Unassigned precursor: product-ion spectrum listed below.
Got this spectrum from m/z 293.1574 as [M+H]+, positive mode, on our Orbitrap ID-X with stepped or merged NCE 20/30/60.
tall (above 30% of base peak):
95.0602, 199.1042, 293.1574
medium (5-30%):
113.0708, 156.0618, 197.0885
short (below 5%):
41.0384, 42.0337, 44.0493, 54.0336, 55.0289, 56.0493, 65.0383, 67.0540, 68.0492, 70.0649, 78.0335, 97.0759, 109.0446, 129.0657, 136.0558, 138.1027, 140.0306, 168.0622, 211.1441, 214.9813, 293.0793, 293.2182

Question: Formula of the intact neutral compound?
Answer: C15H18F2N4
Question: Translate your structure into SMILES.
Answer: C1CN(Cc2cc(C)[nH]n2)CCN1c1cccc(F)c1F
